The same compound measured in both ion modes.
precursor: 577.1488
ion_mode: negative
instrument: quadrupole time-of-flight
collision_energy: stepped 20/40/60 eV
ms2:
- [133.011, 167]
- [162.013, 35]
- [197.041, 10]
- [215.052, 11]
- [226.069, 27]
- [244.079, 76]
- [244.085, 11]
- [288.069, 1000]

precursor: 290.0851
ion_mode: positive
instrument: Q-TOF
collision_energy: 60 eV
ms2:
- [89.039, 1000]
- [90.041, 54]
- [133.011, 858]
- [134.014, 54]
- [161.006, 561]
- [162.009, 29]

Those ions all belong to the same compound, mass 289.0780 from 577.1488 as [2M-H]-, 289.0778 from 290.0851 as [M+H]+.
FORMULA	C15H15NO3S
FRAGMENTS	from the [M+H]+ precursor, 161.006 C9H5OS+; 133.011 C8H5S+
SMILES	O=C(O)C1CCN(C(=O)c2csc3ccccc23)CC1
NAME	1-(1-benzothiophene-3-carbonyl)piperidine-4-carboxylic acid
